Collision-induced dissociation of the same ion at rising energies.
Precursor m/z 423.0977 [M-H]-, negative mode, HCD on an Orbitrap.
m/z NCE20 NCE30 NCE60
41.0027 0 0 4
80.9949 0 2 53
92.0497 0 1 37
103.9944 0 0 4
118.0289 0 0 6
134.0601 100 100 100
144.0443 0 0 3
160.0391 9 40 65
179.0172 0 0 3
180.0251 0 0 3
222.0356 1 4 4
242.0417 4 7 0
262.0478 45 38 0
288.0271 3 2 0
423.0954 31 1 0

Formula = C20H16F4N2O4
Smiles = CC(=O)c1ccc(NC(=O)C(F)(F)C(F)(F)C(=O)Nc2ccc(C(C)=O)cc2)cc1
